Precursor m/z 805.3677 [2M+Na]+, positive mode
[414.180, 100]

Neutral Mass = 391.1896
Formula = C23H25N3O3
Fragments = 414.180 C23H25N3NaO3+
Rdbe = 13
Instrument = Bruker timsTOF Pro 2
Collision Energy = 40 eV
Ccs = 280.2
